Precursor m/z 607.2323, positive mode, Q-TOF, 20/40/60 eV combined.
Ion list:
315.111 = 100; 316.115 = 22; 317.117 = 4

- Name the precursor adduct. [2M+Na]+
- Molecular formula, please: C18H16N2O2
- Which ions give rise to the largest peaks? 315.111 C18H16N2NaO2+
- Rings/DBs: 12
